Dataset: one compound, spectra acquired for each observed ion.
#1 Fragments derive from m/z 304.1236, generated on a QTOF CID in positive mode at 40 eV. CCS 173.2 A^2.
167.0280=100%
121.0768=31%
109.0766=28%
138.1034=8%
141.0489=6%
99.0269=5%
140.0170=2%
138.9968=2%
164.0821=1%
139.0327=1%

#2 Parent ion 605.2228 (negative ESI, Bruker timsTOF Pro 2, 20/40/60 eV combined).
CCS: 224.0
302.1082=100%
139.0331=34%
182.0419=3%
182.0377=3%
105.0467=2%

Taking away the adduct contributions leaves 303.1163 from 304.1236 as [M+H]+; 303.1150 from 605.2228 as [2M-H]-.
FORMULA: C14H17N5OS
FRAGMENTS: from the [M+H]+ precursor, 167.0280 C7H7N2OS+; 141.0489 C6H9N2S+; 138.1034 C7H12N3+; 121.0768 C7H9N2+; 109.0766 C6H9N2+
SMILES: Cc1cnc(CCNC(=O)Nc2nc3c(s2)CCC3)nc1
